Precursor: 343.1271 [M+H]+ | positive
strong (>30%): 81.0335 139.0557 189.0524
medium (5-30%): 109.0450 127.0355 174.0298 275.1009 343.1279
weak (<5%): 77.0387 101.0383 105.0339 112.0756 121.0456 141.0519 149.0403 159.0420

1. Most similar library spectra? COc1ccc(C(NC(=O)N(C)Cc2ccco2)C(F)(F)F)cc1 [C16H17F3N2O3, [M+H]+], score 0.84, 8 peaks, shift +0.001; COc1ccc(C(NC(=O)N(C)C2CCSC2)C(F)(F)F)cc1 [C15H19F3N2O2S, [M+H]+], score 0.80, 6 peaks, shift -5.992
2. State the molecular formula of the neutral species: C16H17F3N2O3
3. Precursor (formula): C16H18F3N2O3+
4. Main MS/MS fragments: 275.1009 C12H14F3N2O2+; 189.0524 C9H8F3O+; 139.0557 C8H8FO+; 109.0450 C7H6F+; 81.0335 C5H5O+
5. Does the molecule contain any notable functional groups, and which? methoxy, urea, benzene ring, furan, aryl fluoride
6. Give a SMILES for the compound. COc1ccc(C(NC(=O)N(C)Cc2ccco2)C(F)F)cc1F
7. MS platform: Bruker timsTOF Pro 2
8. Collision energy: stepped 20/40/60 eV
9. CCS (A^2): 173.1
